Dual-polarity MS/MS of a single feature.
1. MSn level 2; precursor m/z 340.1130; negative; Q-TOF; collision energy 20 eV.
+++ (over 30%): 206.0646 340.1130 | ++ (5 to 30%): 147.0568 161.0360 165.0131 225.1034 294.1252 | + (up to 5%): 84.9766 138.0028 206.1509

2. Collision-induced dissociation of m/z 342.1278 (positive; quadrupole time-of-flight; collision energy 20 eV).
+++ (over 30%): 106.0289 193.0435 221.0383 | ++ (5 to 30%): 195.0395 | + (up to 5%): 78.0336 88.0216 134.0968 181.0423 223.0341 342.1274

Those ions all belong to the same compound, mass 341.1203 from 340.1130 as [M-H]-; 341.1205 from 342.1278 as [M+H]+.
Molecular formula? C18H19N3O2S
Which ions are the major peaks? from the [M+H]+ precursor, 193.0435 C9H9N2OS+; 106.0289 C6H4NO+
Putative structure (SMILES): Cc1ccc(NC(=O)C2CSCN2C(=O)c2cccnc2)cc1C
